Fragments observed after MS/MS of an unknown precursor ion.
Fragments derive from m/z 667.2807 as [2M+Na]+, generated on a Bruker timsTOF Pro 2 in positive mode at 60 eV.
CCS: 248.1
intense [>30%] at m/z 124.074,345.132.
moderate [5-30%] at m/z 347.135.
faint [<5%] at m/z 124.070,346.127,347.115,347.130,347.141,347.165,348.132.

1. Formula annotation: C17H23ClN2O2
2. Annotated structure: C1CCN(C(=O)NC2CCC(c3cccc(Cl)c3)C2)C1CO
3. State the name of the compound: (2R)-N-[3-(3-chlorophenyl)cyclopentyl]-2-(hydroxymethyl)pyrrolidine-1-carboxamide
